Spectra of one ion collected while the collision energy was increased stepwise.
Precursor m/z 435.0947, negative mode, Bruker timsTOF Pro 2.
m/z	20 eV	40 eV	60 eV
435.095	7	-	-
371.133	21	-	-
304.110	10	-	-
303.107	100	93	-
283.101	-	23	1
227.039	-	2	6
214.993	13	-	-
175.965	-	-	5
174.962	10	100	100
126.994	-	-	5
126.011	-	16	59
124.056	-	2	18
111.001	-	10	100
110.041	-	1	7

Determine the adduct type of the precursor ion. [M-H]-. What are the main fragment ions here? 174.962 C6H4ClO2S-; 124.056 C7H7FN-; 111.001 C6H4Cl-. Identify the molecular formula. C21H22ClFN2O3S. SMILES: O=C(NC1CCCN(c2ccccc2F)C1)C1(S(=O)(=O)c2ccc(Cl)cc2)CC1.
